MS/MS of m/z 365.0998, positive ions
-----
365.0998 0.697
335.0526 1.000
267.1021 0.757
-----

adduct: [M+Na]+
formula: C19H18O6
precursor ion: C19H18NaO6+
fragments: 335.0526 C17H12NaO6+; 267.1021 C17H15O3+
instrument: Orbitrap ID-X
collision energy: NCE 30
